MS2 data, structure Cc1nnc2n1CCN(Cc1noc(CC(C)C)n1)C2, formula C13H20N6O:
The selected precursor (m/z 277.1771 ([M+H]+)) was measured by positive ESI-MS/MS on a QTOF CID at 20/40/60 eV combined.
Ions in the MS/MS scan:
strong, >30% at m/z 277.1779 / 151.0985 / 123.0924.
medium, 5-30% at m/z 138.0905 / 122.0714 / 110.0716 / 96.0811 / 95.0606.
weak, <5% at m/z 137.0826 / 82.0654 / 80.0497 / 68.0496.
